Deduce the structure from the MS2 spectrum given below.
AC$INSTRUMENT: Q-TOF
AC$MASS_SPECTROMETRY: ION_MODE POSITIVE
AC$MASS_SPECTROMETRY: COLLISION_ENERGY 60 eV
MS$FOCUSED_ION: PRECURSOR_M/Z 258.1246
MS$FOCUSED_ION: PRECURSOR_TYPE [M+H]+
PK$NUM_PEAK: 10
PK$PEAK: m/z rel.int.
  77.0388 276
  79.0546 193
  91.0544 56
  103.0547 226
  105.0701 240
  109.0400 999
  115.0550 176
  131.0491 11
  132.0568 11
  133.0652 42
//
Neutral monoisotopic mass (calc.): 257.1164. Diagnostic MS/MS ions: 91.0544 = benzyl/tropylium, 77.0388 = phenyl. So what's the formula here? C14H15N3O2. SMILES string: Cn1ccc(C(=O)NC2c3ccccc3CC2O)n1. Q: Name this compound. N-[(1R,2R)-2-hydroxy-2,3-dihydro-1H-inden-1-yl]-1-methyl-1H-pyrazole-3-carboxamide.
